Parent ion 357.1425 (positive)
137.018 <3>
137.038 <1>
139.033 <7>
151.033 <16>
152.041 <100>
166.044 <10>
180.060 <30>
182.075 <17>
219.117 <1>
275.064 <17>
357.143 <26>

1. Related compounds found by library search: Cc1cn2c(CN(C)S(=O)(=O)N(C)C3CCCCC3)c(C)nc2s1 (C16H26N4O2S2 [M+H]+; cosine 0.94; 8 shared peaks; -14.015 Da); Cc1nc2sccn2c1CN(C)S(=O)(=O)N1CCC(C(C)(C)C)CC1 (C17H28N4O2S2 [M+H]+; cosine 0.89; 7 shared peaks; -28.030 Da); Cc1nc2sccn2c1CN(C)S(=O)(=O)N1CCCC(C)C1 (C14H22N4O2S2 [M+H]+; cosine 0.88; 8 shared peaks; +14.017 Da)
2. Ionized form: [M+H]+
3. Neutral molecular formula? C15H24N4O2S2
4. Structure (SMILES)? Cc1nc2sccn2c1CN(C)S(=O)(=O)N(C)C1CCCCC1
5. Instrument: Bruker timsTOF Pro 2
6. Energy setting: 40 eV
7. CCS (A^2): 180.9
